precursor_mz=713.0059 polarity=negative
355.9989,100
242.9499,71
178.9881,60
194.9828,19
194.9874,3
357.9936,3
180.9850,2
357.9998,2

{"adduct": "[2M-H]-", "formula": "C12H11ClF3NO4S", "precursor_ion": "C24H21Cl2F6N2O8S2-", "smiles": "O=C(O)C1CCCN1S(=O)(=O)c1cc(Cl)ccc1C(F)(F)F", "instrument": "Bruker timsTOF Pro 2", "collision_energy": "20/40/60 eV combined", "ccs": "226.2"}
